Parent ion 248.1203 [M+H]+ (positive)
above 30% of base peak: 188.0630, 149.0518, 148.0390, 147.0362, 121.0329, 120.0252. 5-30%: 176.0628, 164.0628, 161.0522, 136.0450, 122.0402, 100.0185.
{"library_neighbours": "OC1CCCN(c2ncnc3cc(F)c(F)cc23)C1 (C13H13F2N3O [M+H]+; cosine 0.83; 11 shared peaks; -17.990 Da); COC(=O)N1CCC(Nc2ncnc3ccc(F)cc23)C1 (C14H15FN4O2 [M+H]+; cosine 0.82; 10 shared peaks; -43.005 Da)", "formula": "C13H14FN3O", "fragments": "188.0630 C10H7FN3+, 176.0628 C9H7FN3+, 164.0628 C8H7FN3+, 161.0522 C9H6FN2+, 149.0518 C8H6FN2+, 147.0362 C8H4FN2+", "rdbe": "8", "groups": "alcohol, benzene ring, pyrrolidine, pyrimidine, aryl fluoride", "smiles": "OCC1CCCN1c1ncnc2ccc(F)cc12", "instrument": "Bruker timsTOF Pro 2", "collision_energy": "60 eV", "ccs": "152.2"}
